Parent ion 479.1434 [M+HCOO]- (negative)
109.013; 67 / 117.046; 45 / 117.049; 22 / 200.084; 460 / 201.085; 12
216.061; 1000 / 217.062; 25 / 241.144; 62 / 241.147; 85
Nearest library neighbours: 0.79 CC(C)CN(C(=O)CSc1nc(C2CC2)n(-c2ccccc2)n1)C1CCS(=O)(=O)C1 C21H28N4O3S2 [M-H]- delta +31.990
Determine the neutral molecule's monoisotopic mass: 434.1446
From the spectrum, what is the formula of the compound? C20H26N4O3S2
RDB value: 10
Structure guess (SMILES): CCCN(C(=O)CSc1nc(C2CC2)n(-c2ccccc2)n1)C1CCS(=O)(=O)C1
Instrument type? Bruker timsTOF Pro 2
Collision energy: 40 eV
Collision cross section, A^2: 210.2
